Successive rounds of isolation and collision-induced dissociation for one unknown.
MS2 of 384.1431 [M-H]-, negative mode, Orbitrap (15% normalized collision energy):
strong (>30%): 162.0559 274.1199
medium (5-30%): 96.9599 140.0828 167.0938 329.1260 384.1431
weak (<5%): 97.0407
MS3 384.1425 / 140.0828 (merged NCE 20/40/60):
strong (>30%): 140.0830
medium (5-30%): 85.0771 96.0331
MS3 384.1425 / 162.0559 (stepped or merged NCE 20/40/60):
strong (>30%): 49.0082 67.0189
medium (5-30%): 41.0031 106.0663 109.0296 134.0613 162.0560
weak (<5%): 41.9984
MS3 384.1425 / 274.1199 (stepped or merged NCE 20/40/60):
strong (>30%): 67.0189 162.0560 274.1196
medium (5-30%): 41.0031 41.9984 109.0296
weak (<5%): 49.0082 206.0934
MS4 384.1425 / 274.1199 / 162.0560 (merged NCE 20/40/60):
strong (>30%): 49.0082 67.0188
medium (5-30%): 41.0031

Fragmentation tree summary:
C17H18N7O4-, minus C8H10N6O2 gives C9H8NO2-
C17H18N7O4-, minus C3H2N4O gives C14H16N3O3-, minus C5H8N2O gives C9H8NO2-
Q: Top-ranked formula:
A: C17H19N7O4
Q: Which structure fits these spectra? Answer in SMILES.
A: Cc1oc(-c2ccco2)nc1CC(=O)N1CCN(C(=O)Cn2cnnn2)CC1
